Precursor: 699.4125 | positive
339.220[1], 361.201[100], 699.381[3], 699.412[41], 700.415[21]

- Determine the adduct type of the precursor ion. [2M+Na]+
- Which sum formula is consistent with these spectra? C20H26N4O
- Double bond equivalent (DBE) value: 10
- Which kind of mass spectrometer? Bruker timsTOF Pro 2
- Energy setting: 20 eV
- Collision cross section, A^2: 279.1
